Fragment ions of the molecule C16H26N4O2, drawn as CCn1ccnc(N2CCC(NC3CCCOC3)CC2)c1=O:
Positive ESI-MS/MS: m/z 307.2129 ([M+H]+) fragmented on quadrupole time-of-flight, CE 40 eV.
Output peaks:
| No. | m/z (Th) | abundance | label |
| :--- | :--- | :--- | :--- |
| 1 | 97.0402 | 3 | C4H5N2O+ |
| 2 | 124.0513 | 12 | C5H6N3O+ |
| 3 | 125.0714 | 3 | C6H9N2O+ |
| 4 | 140.0830 | 3 | C6H10N3O+ |
| 5 | 150.0668 | 10 | C7H8N3O+ |
| 6 | 152.0828 | 100 | C7H10N3O+ |
| 7 | 161.0716 | 3 | C9H9N2O+ |
| 8 | 162.0664 | 2 | C8H8N3O+ |
| 9 | 178.0983 | 35 | C9H12N3O+ |
| 10 | 189.1036 | 2 | C11H13N2O+ |
| 11 | 191.1065 | 2 |  |
| 12 | 206.1294 | 48 | C11H16N3O+ |
